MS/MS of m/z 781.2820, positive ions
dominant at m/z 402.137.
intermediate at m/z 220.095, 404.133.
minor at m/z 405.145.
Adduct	[2M+Na]+
Formula	C19H25NO5S
Precursor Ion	C38H50N2NaO10S2+
Groups	carboxylic acid, amide, sulfone, benzene ring, piperidine
Smiles	CC1(C(=O)O)CCN(C(=O)CCS(=O)(=O)c2ccc3c(c2)CCC3)CC1
Instrument	Bruker timsTOF Pro 2
Collision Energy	60 eV
Ccs	276.8
